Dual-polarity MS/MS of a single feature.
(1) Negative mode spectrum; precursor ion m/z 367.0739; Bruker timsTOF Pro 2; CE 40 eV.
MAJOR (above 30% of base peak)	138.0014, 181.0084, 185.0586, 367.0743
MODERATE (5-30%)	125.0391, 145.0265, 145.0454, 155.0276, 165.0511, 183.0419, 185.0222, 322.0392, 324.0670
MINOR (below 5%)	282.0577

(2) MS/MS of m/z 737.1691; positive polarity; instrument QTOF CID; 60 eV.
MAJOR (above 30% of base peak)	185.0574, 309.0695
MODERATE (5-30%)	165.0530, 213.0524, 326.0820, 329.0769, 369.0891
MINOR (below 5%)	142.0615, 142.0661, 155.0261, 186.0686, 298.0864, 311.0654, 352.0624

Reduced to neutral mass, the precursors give 368.0812 from 367.0739 as [M-H]-; 368.0809 from 737.1691 as [2M+H]+.
FORMULA: C17H15F3N2O2S
FRAGMENTS: from the [2M+H]+ precursor, 326.0820 C16H15F3NOS+, 309.0695 C17H13N2O2S+, 213.0524 C11H8F3O+, 185.0574 C10H8F3+
SMILES: Cc1sc(C(N)=O)cc1NC(=O)C1(c2cccc(C(F)(F)F)c2)CC1
